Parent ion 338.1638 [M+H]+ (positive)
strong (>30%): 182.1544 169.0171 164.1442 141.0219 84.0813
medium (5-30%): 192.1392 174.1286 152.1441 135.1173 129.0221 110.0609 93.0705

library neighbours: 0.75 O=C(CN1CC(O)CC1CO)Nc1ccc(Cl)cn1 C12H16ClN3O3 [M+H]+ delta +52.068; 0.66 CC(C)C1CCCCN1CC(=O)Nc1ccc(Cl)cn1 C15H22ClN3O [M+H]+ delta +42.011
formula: C17H24ClN3O2
groups: amide, alcohol, tertiary amine, pyridine, pyrrolidine, aryl chloride
smiles: O=C(CN1CCCC1C1CCCCC1O)Nc1ccc(Cl)cn1
instrument: Bruker timsTOF Pro 2
collision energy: 40 eV
ccs: 183.2
